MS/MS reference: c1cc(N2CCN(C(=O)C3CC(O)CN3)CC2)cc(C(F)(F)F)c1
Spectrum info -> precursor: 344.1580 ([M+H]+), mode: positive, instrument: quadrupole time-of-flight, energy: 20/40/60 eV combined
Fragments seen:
68.050	284	C4H6N+
86.060	999	C4H8NO+
188.069	129	C9H9F3N+
231.111	416	C11H14F3N2+
326.148	22	C16H19F3N3O+
344.159	686	C16H21F3N3O2+
